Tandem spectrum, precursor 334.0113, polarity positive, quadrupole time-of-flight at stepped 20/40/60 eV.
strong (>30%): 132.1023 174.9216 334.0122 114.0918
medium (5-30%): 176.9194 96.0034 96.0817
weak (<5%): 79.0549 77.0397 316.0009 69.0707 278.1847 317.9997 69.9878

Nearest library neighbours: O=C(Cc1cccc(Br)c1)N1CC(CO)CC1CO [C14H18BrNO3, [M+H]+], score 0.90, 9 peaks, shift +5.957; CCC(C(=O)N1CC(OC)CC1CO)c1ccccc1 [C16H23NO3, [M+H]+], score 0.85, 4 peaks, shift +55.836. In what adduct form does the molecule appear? [M+H]+. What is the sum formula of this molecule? C12H16BrNO3S. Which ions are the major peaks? 174.9216 C5H4BrS+, 132.1023 C6H14NO2+, 114.0918 C6H12NO+, 96.0817 C6H10N+, 96.0034 C5H4S+. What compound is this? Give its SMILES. O=C(Cc1cscc1Br)N1C(CO)CCC1CO.
